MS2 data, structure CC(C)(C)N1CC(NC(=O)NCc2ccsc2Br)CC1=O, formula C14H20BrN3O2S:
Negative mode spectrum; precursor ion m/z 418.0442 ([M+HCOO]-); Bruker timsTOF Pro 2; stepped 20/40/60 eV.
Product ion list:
78.919, 100
138.093, 10
190.011, 6
Ion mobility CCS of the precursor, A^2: 194.6
